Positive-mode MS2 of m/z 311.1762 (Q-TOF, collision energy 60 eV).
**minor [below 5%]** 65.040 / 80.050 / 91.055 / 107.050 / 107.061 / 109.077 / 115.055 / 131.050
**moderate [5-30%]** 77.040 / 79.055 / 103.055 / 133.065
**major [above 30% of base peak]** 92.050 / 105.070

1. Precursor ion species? [M+H]+
2. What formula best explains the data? C19H22N2O2
3. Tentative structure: CC(C)N(Cc1ccccn1)C(=O)C1CCc2ccccc2O1
4. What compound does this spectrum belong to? N-(propan-2-yl)-N-[(pyridin-2-yl)methyl]-3,4-dihydro-2H-1-benzopyran-2-carboxamide
